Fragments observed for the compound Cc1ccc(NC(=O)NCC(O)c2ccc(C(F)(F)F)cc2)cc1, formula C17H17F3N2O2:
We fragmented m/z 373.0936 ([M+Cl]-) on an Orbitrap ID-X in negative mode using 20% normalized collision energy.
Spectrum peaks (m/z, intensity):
s, 30-100%: 230.0422 / 337.1157 / 373.0922
m, 5-30%: 163.9657
w, 0-5%: 44.9977 / 161.9688
